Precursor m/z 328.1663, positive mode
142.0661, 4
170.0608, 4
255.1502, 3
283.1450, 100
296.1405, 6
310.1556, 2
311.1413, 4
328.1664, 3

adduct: [M+H]+
formula: C18H21N3O3
precursor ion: C18H22N3O3+
fragments: 296.1405 C17H18N3O2+, 283.1450 C17H19N2O2+, 170.0608 C11H8NO+
groups: amide; methoxy; benzene ring; pyridine; pyrrolidine
smiles: COCC1(C(N)=O)CCCN1C(=O)c1ccc2cc(C)ccc2n1
instrument: Bruker timsTOF Pro 2
collision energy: 20 eV
ccs: 172.5
